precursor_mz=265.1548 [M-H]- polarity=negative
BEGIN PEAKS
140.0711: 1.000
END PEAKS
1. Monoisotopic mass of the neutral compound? 266.1630
2. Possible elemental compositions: C9H23ClN6O (-0.4 ppm), C12H24F2N2S (-2.8 ppm), C14H22N2O3 (-3.6 ppm); 6 CHNOPSFCl formulas within 5 ppm
3. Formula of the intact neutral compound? C14H22N2O3
4. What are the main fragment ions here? 140.0711 C7H10NO2-
5. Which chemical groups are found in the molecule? carboxylic acid; urea; piperidine; pyrrolidine
6. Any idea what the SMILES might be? O=C(O)C1C2CCC(C2)N1C(=O)NC1CCCCC1
7. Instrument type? Orbitrap ID-X
8. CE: NCE 30
